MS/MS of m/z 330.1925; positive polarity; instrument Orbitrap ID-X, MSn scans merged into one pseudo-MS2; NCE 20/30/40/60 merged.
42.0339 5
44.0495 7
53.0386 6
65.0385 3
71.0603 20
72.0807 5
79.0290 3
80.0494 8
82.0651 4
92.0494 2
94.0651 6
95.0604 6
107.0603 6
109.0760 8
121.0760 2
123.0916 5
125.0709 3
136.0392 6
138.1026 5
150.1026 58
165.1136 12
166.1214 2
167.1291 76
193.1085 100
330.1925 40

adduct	[M+H]+
formula	C17H23N5O2
fragments	193.1085 C9H13N4O+, 167.1291 C8H15N4+, 165.1136 C8H13N4+, 150.1026 C8H12N3+, 80.0494 C5H6N+
groups	urea, benzene ring, pyrimidine
smiles	CCOc1ccccc1NC(=O)NCc1cc(C)nc(N(C)C)n1
